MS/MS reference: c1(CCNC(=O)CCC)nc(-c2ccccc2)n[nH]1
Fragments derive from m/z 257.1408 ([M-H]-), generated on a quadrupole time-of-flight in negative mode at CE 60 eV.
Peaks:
```text
115.0435(97%),
130.0654(6%),
157.0652(26%),
158.0731(100%),
170.0722(5%)
```
